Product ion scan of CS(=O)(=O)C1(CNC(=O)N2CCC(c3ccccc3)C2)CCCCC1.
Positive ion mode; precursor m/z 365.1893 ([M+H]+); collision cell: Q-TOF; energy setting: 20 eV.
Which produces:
- major [>30%]: 285.197 [C18H25N2O+], 365.190 [C19H29N2O3S+]
- moderate [5-30%]: 131.086 [C10H11+], 148.113 [C10H14N+], 174.092 [C11H12NO+]
CCS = 188.9
